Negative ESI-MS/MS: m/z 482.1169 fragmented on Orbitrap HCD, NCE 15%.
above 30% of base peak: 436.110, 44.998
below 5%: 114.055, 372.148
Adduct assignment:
[M+HCOO]-
Write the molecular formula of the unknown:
C20H24ClN3O4S
Structural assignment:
CC1=C(c2cccc(Cl)c2)S(=O)(=O)N=C1N1CCC(NC(=O)C2CCCO2)CC1
Any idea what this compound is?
N-{1-[5-(3-CHLOROPHENYL)-4-METHYL-1,1-DIOXIDO-3-ISOTHIAZOLYL]-4-PIPERIDINYL}TETRAHYDRO-2-FURANCARBOXAMIDE
